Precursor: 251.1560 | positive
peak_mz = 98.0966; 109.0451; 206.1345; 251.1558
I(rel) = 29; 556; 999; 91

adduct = [M+H]+
candidate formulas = C14H19FN2O (+2.3 ppm), C14H22N2S (-6.6 ppm), C9H22N4O2S (+9.5 ppm); 9 CHNOPSFCl formulas within 10 ppm
formula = C14H19FN2O
neutral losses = CH3NO (formamide (or NH3 + CO)) to 206.1345
smiles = NC(=O)C1(NCc2ccc(F)cc2)CCCCC1
instrument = Bruker timsTOF Pro 2
collision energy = 20 eV
ccs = 157.7
